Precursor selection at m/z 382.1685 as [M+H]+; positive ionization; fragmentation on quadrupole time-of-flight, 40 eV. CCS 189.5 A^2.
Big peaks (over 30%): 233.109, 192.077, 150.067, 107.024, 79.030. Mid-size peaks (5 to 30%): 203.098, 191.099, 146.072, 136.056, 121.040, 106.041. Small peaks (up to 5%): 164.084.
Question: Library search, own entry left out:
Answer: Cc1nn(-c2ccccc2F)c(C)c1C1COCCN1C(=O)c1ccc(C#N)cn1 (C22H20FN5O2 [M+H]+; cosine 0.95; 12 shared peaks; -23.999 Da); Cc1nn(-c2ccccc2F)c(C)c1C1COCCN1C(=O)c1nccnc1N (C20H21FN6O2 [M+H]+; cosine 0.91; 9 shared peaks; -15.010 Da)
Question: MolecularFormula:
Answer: C20H20FN5O2
Question: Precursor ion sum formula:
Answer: C20H21FN5O2+
Question: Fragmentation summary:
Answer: 233.109 C13H14FN2O+, 203.098 C12H12FN2+, 192.077 C9H10N3O2+, 191.099 C11H12FN2+, 107.024 C5H3N2O+
Question: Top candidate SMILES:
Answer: Cc1nn(-c2ccccc2F)c(C)c1C1COCCN1C(=O)c1cnccn1
